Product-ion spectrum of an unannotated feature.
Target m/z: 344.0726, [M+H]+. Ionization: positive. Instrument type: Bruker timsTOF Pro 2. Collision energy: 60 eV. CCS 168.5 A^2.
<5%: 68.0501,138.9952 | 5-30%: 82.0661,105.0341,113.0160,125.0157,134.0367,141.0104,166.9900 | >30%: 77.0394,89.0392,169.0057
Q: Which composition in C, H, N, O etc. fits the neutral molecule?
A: C15H18ClNO4S
Q: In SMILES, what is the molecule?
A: C1CC1N(Cc1c(Cl)cccc1C(=O)O)C1CCS(=O)(=O)C1
Q: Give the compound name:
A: 3-chloro-2-{[cyclopropyl(1,1-dioxo-1lambda6-thiolan-3-yl)amino]methyl}benzoic acid
